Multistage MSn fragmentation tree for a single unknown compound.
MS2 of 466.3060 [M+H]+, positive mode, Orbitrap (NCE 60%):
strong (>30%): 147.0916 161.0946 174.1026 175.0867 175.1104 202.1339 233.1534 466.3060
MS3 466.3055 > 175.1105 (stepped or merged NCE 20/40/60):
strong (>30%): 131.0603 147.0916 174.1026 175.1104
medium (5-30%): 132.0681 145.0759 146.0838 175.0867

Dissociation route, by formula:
C28H40N3O3+ -(C18H27O3)-> C10H13N3+
{"formula": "C28H39N3O3", "smiles": "Cc1cc2nc(NCCCO)n(CC(=O)c3cc(C(C)(C)C)c(O)c(C(C)(C)C)c3)c2cc1C"}
